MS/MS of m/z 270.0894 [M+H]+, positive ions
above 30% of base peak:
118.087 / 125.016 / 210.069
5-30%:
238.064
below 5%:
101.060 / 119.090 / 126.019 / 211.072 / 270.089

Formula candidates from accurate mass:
C13H16ClNO3 (+0.9 ppm), C11H18ClF2NS (+1.7 ppm), C9H14F3N3OS (+4.3 ppm), C6H13ClFN7O2 (+6.7 ppm), C14H11N3O3 (+7.7 ppm); 24 CHNOPSFCl formulas within 10 ppm
Identify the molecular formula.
C13H16ClNO3
Main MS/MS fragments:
238.064 C12H13ClNO2+; 210.069 C11H13ClNO+; 125.016 C7H6Cl+; 118.087 C5H12NO2+
Mass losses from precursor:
CH4O (methanol) to 238.064
functional_groups:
ester, amide, methoxy, benzene ring, aryl chloride
In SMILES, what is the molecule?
COC(=O)C(C)(C)NC(=O)Cc1ccc(Cl)cc1
Identity:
methyl 2-[2-(4-chlorophenyl)acetamido]-2-methylpropanoate
Instrument:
Bruker timsTOF Pro 2
CE:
20 eV
CCS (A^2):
158.3
